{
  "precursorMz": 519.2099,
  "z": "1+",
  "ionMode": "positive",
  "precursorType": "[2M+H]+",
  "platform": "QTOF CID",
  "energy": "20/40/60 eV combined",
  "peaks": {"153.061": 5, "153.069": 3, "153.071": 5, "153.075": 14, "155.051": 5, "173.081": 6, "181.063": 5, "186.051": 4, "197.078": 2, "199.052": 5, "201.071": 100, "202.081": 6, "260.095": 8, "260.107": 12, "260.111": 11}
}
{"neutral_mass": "259.1009", "formula": "C15H14FNO2", "precursor_ion": "C30H29F2N2O4+", "smiles": "CC(=O)NCc1ccccc1Oc1ccccc1F", "name": "N-{[2-(2-fluorophenoxy)phenyl]methyl}acetamide"}
